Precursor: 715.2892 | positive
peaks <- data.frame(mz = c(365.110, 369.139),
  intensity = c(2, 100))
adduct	[2M+Na]+
formula	C19H20F2N2O2
instrument	Bruker timsTOF Pro 2
collision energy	40 eV
ccs	253.1
